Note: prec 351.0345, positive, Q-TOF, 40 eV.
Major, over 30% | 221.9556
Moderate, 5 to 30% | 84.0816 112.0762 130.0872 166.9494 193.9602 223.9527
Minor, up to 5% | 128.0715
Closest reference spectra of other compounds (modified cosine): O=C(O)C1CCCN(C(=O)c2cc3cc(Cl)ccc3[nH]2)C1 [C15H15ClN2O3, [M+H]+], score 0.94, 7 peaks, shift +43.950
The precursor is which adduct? [M+H]+
Give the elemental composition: C15H15BrN2O3
Give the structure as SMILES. O=C(O)C1CCCN(C(=O)c2cc3ccc(Br)cc3[nH]2)C1
